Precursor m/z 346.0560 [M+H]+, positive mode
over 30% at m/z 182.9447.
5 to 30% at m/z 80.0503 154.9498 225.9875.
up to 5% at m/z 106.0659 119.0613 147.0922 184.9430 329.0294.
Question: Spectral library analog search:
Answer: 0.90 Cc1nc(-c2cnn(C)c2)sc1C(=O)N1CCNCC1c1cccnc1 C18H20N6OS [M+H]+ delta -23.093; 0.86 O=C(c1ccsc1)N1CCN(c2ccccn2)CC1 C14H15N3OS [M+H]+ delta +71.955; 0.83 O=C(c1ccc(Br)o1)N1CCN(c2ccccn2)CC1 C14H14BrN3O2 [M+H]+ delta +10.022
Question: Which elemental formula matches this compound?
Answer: C16H16BrN3O
Question: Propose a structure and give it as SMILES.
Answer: O=C(c1ccccc1Br)N1CCNC(c2cccnc2)C1
Question: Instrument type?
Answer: Bruker timsTOF Pro 2
Question: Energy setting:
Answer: 40 eV
Question: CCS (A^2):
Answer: 166.9
